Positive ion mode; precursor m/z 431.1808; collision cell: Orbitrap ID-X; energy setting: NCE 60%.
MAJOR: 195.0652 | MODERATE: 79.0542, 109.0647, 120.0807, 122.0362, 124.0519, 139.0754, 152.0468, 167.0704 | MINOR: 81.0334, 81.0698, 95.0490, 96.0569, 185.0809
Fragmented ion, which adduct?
[M+H]+
Top-ranked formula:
C22H26N2O7
Diagnostic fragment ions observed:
120.0807 = phenylalanine immonium
Which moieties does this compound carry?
carboxylic acid; amide; methoxy; benzene ring
Translate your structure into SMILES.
COc1cc(C(=O)NCCC(=O)NC(Cc2ccccc2)C(=O)O)cc(OC)c1OC
